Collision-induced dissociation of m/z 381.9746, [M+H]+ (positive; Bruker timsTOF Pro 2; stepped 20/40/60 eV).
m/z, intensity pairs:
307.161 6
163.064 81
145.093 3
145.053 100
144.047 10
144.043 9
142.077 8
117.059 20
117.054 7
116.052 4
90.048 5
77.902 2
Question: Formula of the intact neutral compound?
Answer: C15H12BrNO4S
Question: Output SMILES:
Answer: O=C(O)c1cccc2c1N(S(=O)(=O)c1ccc(Br)cc1)CC2
